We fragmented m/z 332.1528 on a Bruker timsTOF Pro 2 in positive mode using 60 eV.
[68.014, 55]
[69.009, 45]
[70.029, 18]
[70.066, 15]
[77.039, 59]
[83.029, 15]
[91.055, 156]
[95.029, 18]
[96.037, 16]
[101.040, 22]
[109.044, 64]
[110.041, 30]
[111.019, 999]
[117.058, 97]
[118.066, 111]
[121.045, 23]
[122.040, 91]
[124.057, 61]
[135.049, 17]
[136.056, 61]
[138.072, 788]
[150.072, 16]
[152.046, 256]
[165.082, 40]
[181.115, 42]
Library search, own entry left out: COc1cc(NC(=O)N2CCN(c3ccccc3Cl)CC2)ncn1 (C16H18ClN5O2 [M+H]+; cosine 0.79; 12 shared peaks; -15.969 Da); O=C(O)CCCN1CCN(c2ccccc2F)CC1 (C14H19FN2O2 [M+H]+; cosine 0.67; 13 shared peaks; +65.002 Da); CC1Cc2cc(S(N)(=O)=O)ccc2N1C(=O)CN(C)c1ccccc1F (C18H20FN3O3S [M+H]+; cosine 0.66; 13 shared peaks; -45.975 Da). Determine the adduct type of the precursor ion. [M+H]+. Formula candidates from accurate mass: C16H18FN5O2 (+3.2 ppm), C12H23F2NO7 (+3.8 ppm), C14H26N3O2PS (-8.5 ppm); 44 CHNOPSFCl formulas within 10 ppm. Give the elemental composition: C16H18FN5O2. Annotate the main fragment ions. 152.046 C6H6N3O2+; 138.072 C8H9FN+; 136.056 C8H7FN+; 124.057 C7H7FN+; 122.040 C7H5FN+; 118.066 C8H8N+; 109.044 C7H6F+; 77.039 C6H5+. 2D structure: COc1cc(NC(=O)N2CCN(c3ccccc3F)CC2)ncn1.
